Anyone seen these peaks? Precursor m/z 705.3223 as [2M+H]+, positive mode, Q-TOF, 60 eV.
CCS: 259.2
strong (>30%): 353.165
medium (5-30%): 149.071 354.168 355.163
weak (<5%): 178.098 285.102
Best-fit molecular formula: C16H24N4O3S
Interpreted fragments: 285.102 C11H17N4O3S+; 178.098 C9H12N3O+; 149.071 C8H9N2O+
Total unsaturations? 7
Enter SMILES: CN(C)c1ccc(C(=O)N2CC(S(=O)(=O)NC3CCCC3)C2)cn1
Name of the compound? N-cyclopentyl-1-[6-(dimethylamino)pyridine-3-carbonyl]azetidine-3-sulfonamide
